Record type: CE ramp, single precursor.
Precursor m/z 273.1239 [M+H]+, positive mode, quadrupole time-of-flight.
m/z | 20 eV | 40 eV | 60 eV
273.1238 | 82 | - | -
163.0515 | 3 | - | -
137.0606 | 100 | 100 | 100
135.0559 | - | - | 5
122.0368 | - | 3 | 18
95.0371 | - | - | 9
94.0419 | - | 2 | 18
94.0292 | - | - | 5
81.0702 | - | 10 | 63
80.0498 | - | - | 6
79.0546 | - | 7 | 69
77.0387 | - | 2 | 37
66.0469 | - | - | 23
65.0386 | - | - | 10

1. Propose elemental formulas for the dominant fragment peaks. 137.0606 C8H9O2+; 122.0368 C7H6O2+; 94.0419 C6H6O+; 81.0702 C6H9+; 79.0546 C6H7+; 77.0387 C6H5+; 66.0469 C5H6+; 65.0386 C5H5+
2. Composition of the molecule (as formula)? C15H16N2O3
3. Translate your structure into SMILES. CCc1oc(C(=O)N2CCOc3ncccc32)cc1C
